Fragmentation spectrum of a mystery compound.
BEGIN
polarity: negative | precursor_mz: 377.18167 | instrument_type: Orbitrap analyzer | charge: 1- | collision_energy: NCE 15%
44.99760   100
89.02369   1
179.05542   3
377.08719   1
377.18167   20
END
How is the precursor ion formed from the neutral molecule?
[M+HCOO]-
Computed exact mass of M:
332.1835
State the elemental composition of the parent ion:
C17H29O9-
Which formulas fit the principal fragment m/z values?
179.05542 C6H11O6-; 44.99760 CHO2-
Which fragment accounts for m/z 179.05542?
C6H11O6-
What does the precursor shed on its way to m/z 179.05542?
C11H18O3
Which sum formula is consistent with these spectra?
C16H28O7
What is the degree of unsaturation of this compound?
3
Which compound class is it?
Lipids and lipid-like molecules > Prenol lipids > Terpene glycosides
Anyone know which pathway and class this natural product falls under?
Terpenoids / Monoterpenoids / Acyclic monoterpenoids
Can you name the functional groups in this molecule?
alcohol; glycoside; prenyl
2D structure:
CC(C)=CCC(O)C(C)=CCOC1OC(CO)C(O)C(O)C1O
Can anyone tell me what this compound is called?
Rosiridin
Typical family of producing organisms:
Crassulaceae
